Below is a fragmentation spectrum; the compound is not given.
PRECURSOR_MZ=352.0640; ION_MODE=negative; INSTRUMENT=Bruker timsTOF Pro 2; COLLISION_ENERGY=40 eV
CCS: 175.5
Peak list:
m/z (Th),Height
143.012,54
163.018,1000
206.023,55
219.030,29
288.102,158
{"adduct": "[M-H]-", "neutral_mass": "353.0709", "precursor_ion": "C14H14F4NO3S-", "fragments": "288.102 C14H14F4NO-, 206.023 C8H4F4NO-, 163.018 C7H3F4-", "neutral_losses": "O2S (sulfur dioxide) to 288.102", "formula": "C14H15F4NO3S", "rdbe": "6", "groups": "amide, benzene ring, trifluoromethyl, aryl fluoride", "smiles": "O=C(NCC1CCS(=O)(=O)CC1)c1ccc(F)c(C(F)(F)F)c1"}
